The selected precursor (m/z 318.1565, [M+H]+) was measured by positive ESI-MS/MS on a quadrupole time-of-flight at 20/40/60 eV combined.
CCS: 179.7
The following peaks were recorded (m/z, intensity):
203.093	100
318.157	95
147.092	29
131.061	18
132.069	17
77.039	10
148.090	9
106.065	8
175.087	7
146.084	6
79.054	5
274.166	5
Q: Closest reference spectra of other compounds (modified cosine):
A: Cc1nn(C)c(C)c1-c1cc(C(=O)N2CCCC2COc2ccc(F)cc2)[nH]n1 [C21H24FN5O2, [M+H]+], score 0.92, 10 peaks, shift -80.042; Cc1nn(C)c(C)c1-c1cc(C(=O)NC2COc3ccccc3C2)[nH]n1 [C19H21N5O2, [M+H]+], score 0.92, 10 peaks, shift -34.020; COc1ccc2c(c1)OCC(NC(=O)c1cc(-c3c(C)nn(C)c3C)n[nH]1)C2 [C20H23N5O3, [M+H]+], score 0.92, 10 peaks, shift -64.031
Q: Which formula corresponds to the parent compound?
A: C15H19N5O3
Q: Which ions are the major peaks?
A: 274.166 C14H20N5O+, 203.093 C10H11N4O+
Q: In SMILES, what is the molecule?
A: [nH]1nc(-c2c(C)nn(C)c2C)cc1C(=O)N1CCCC1C(=O)O
